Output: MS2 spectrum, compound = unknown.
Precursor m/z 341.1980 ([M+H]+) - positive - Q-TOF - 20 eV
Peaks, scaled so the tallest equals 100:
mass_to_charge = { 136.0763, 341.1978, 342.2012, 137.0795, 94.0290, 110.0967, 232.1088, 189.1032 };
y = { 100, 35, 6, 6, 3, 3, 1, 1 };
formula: C19H24N4O2
smiles: CC(C)n1cccc1C(=O)NCC1CC(=O)N(C)C1c1ccncc1
